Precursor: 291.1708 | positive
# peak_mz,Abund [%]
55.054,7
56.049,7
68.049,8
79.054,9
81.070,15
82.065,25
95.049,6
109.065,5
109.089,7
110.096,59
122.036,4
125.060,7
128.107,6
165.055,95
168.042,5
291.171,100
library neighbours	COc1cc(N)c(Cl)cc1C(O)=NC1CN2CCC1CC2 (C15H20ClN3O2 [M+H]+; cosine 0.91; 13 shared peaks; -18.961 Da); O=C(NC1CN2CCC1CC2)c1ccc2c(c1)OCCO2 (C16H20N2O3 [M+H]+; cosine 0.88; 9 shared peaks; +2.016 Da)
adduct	[M+H]+
neutral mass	290.1630
formula	C16H22N2O3
fragments	165.055 C9H9O3+, 110.096 C7H12N+, 82.065 C5H8N+, 81.070 C6H9+, 79.054 C6H7+
groups	amide; methoxy; tertiary amine; benzene ring; piperidine
smiles	COc1ccc(OC)c(C(=O)NC2CN3CCC2CC3)c1
name	(S)-2,5-dimethoxy-N-(quinuclidin-3-yl)benzamide
instrument	Orbitrap ID-X
collision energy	stepped or merged NCE 20/45/60
